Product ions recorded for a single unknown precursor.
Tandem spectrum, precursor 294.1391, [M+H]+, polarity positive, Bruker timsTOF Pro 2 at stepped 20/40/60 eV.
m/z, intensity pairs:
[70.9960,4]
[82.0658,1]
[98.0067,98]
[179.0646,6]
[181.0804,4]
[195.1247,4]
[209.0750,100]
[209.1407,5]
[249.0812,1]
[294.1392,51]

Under [M+H]+, neutral M equals 294.1391 - 1.0073 = 293.1318 Da.
10 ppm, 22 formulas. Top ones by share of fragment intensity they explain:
C10H20FN5O2S -1.2 ppm, 50%
C13H19N5OS +2.7 ppm, 98%
C12H21ClFN3O2 +4.1 ppm, 49%
C10H23N5OS2 -8.8 ppm, 46%
With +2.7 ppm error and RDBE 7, C13H19N5OS fits the fragments better than the alternatives.
How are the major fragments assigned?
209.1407 C10H17N4O+, loss of C3H3NS
195.1247 C9H15N4O+, loss of C4H5NS
181.0804 C9H13N2S+, loss of C4H7N3O
179.0646 C9H11N2S+, loss of C4H9N3O
98.0067 C4H4NS+, loss of C9H16N4O
Which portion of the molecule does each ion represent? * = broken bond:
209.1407 *CN1CCC(c2nc(N(C)C)no2)CC1
195.1247 *N1CCC(c2nc(N(C)C)no2)CC1
181.0804 *C1CCN(Cc2cncs2)CC1
179.0646 *C1CCN(Cc2cncs2)CC1
All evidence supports C13H19N5OS with the connectivity CN(C)c1noc(C2CCN(Cc3cncs3)CC2)n1.
